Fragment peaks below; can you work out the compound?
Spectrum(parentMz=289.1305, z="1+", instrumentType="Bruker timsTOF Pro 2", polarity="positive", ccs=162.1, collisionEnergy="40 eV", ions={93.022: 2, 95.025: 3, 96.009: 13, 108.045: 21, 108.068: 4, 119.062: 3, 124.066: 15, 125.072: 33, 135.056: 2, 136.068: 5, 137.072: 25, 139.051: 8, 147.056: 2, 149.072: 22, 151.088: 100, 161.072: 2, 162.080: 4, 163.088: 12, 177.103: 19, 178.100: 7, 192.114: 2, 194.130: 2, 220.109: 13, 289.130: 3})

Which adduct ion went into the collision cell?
[M+H]+
What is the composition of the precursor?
C14H17N4O3+
Going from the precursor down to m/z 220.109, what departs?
C3H3NO
Which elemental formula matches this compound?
C14H16N4O3
Which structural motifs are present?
amide, methoxy, aniline nitrogen, pyridine, piperazine
What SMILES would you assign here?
COc1ccnc(N2CCN(C(=O)c3ccon3)CC2)c1
